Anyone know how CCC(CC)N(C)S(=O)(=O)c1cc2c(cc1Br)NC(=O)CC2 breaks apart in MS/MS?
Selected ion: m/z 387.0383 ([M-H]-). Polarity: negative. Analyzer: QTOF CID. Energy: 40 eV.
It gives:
productMz: [387.037, 238.963, 238.959, 222.964, 78.919]
int: [4, 4, 28, 100, 45]
Ion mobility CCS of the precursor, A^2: 178.6
